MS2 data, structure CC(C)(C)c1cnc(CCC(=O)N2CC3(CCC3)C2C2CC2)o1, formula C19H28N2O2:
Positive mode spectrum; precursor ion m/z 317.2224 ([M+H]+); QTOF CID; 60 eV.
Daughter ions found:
77.040; I=100
79.055; I=88
80.050; I=5
81.059; I=5
81.071; I=38
82.066; I=3
84.045; I=3
91.055; I=37
93.071; I=27
94.066; I=6
96.082; I=19
98.098; I=83
100.040; I=15
105.071; I=4
106.066; I=7
110.097; I=5
120.081; I=5
134.097; I=33
135.081; I=4
138.092; I=3
